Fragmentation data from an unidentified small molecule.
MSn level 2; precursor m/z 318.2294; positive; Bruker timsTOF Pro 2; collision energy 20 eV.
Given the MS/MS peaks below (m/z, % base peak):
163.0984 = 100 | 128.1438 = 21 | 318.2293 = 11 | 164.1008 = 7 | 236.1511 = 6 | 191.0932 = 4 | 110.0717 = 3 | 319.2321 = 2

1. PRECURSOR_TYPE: [M+H]+
2. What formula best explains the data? C17H27N5O
3. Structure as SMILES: CCN(C(=O)C(C)Nc1ccn(CCC#N)n1)C1CCCCC1
